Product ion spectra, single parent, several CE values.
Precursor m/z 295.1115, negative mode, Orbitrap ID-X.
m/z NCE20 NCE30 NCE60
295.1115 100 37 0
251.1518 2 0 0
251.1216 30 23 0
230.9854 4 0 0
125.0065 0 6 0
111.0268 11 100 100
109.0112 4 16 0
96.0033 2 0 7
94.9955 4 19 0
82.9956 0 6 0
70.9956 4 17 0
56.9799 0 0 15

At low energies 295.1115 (C14H19N2O3S-) dominates the spectrum; 111.0268 (C6H7S-) does so at high energies.
{"adduct": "[M-H]-", "fragments": "251.1216 C13H19N2OS-, 111.0268 C6H7S-, 109.0112 C6H5S-, 94.9955 C5H3S-", "formula": "C14H20N2O3S", "smiles": "CCc1ccc(C(=O)N2CCCN(CC(=O)O)CC2)s1"}
